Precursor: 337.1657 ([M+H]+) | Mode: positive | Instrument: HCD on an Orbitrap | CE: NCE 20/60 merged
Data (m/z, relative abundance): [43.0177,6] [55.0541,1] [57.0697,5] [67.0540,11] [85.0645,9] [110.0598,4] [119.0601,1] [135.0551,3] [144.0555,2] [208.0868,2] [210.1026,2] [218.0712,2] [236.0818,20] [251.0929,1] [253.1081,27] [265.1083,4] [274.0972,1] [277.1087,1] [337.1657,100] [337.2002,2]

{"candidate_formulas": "C19H20N4O2 (-0.6 ppm), C11H22ClFN8O (-1.5 ppm), C14H23F3N4S (-3.4 ppm), C18H24O6 (+3.4 ppm), C13H26Cl2N6 (-3.5 ppm); 22 CHNOPSFCl formulas within 5 ppm", "formula": "C19H20N4O2", "precursor_ion": "C19H21N4O2+", "diagnostic_ions": "57.0697 = butyl cation", "groups": "phenol; aniline nitrogen; benzene ring; pyrimidine", "name": "GNF-Pf-2034", "smiles": "Oc1cccc(Nc2nc(NCC3CCCO3)c3ccccc3n2)c1"}
